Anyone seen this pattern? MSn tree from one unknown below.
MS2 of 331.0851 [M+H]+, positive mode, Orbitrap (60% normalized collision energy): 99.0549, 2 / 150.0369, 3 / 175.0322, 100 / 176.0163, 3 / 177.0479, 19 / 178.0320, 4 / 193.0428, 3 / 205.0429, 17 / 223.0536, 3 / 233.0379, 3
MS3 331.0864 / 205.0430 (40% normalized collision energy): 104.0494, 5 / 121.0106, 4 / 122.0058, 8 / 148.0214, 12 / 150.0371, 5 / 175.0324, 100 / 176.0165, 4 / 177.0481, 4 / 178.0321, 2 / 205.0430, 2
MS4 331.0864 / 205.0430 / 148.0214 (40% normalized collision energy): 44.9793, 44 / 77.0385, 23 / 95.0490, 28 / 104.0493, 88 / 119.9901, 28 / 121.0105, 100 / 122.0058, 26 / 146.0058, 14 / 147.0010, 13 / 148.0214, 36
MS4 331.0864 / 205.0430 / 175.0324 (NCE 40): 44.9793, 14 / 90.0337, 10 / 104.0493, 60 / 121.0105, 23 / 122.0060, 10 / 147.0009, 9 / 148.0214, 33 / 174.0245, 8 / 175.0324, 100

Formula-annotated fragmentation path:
C15H15N4O3S+, minus C5H6N2O2 gives C10H9N2OS+, minus C2H3NO gives C8H6NS+
C15H15N4O3S+, minus C5H6N2O2 gives C10H9N2OS+, minus CH2O gives C9H7N2S+
1. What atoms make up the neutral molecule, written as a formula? C15H14N4O3S
2. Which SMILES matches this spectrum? Cc1cc(NC(=O)Cn2cnc3sc4c(c3c2=O)CCC4)no1
